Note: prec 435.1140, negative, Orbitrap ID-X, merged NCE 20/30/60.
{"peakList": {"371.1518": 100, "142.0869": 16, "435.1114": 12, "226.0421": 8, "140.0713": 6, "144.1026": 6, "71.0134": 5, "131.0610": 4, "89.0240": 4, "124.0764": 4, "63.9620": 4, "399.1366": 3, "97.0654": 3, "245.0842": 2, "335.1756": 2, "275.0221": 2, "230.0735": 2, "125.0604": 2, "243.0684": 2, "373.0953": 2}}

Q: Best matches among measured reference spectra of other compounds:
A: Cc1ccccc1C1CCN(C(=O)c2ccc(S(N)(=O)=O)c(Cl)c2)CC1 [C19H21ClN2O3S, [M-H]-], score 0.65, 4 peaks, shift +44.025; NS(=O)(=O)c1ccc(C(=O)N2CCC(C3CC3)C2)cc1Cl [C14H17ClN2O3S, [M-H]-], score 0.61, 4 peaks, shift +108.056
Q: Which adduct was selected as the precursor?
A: [M-H]-
Q: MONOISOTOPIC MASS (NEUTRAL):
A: 436.1224
Q: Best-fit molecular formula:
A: C21H25ClN2O4S
Q: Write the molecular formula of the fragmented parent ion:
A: C21H24ClN2O4S-
Q: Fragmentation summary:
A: 371.1518 C21H24ClN2O2-, 226.0421 C14H9ClN-, 144.1026 C7H14NO2-, 142.0869 C7H12NO2-, 131.0610 C8H7N2-, 124.0764 C7H10NO-, 71.0134 C3H3O2-, 63.9620 O2S-
Q: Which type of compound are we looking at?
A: Lipids and lipid-like molecules > Fatty Acyls > Fatty acids and conjugates
Q: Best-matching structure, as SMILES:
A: CN1c2ccccc2C(NCCCCCCC(=O)O)c2ccc(Cl)cc2S1(=O)=O
Q: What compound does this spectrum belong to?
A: Tianeptine
